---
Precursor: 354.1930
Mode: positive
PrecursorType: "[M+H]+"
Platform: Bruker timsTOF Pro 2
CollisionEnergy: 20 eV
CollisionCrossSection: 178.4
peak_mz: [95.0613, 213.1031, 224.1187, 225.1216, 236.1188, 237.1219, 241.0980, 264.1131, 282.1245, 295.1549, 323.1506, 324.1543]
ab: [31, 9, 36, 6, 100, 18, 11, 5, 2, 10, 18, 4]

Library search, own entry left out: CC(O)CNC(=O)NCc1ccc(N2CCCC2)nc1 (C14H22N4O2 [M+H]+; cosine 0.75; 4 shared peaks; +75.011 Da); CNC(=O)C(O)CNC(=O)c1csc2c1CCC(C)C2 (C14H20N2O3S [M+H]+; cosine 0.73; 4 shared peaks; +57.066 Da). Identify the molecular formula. C19H23N5O2. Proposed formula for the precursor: C19H24N5O2+. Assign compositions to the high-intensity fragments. 323.1506 C18H19N4O2+, 224.1187 C14H14N3+, 95.0613 C5H7N2+. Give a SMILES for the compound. CC(=O)NC(Cc1c[nH]c2ccccc12)C(=O)N(C)Cc1cnn(C)c1.
